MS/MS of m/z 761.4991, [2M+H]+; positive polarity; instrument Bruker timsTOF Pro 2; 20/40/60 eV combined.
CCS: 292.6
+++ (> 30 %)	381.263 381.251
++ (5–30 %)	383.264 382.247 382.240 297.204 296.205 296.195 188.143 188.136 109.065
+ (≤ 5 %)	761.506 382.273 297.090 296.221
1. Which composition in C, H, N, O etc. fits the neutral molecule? C24H32N2O2
2. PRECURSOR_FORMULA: C48H65N4O4+
3. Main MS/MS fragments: 188.143 C13H18N+; 109.065 C7H9O+
4. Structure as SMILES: O=C(NC1CCC(C(=O)N2CC(c3ccccc3)C3CCCC32)CC1)C1CC1
